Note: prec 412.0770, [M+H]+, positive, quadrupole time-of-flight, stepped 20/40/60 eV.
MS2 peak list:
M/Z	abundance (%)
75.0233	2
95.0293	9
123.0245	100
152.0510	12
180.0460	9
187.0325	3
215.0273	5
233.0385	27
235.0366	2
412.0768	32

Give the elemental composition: C20H14FN3O4S. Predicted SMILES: O=C(CNC(=O)c1ccccc1F)OCc1cc(=O)n2c(n1)sc1ccccc12.
